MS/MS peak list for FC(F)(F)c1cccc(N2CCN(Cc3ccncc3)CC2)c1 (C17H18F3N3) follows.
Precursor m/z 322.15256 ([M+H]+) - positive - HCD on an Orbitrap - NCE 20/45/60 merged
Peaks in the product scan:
strong (>30%): 188.06824 [C9H9F3N+] 322.15255 [C17H19F3N3+]
medium (5-30%): 80.04920 [C5H6N+] 92.04919 [C6H6N+] 135.09160 [C8H11N2+] 230.10273 [C11H13F3N2+]
weak (<5%): 70.06489 [C4H8N+] 106.06492 [C7H8N+] 172.03710 [C8H5F3N+] 200.06820 [C10H9F3N+] 243.11030 [C12H14F3N2+]
